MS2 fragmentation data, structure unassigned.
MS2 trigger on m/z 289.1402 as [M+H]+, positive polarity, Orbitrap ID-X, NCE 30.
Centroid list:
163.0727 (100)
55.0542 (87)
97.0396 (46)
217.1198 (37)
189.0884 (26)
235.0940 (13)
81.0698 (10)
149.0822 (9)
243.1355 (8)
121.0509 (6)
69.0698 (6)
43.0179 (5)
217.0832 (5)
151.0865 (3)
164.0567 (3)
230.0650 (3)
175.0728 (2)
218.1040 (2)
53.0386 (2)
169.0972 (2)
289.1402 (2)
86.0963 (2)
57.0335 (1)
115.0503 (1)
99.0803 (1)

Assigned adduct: [M+H]+. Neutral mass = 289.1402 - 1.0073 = 288.1329 Da.
Within 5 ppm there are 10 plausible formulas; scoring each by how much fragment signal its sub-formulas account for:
C13H24N2OS2 -0.3 ppm, 49%
C13H16N6O2 -1.9 ppm, 99%
C15H19F3O2 -2.7 ppm, 80%
Since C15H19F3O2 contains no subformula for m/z 149.0822, and C13H16N6O2 yields C7H9N4+, the latter is preferred.
In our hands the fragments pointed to C13H16N6O2: -1.9 ppm, RDBE 9.
So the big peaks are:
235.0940 C9H11N6O2+, loss of C4H6
217.1198 C10H13N6+, loss of C3H4O2
189.0884 C8H9N6+, loss of C5H8O2
163.0727 C6H7N6+, loss of C7H10O2
149.0822 C7H9N4+, loss of C6H8N2O2
81.0698 C6H9+, loss of C7H8N6O2
55.0542 C4H7+, loss of C9H10N6O2
The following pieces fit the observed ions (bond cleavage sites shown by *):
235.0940 *OC(C)C(=O)Nc1ncnn1-c1ncccn1
163.0727 *Nc1ncnn1-c1ncccn1
55.0542 *CC1CC1
Structure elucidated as c1cnc(-n2ncnc2NC(=O)C(C)OCC2CC2)nc1; its formula is C13H16N6O2.
